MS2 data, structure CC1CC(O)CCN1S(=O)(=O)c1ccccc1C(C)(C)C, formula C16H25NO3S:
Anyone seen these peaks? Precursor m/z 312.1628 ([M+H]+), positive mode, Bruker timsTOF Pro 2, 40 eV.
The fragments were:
peaks <- data.frame(MZ = c(213.0700, 118.0657, 114.0919, 105.0704, 100.0762, 98.0965, 96.0811, 91.0547, 82.0651, 70.0652),
  relInt = c(4, 4, 8, 11, 42, 4, 7, 100, 7, 2),
  assignment = c(NA, NA, "C6H12NO+", NA, "C5H10NO+", "C6H12N+", "C6H10N+", NA, "C5H8N+", "C4H8N+"))
Ion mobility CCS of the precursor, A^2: 166.6
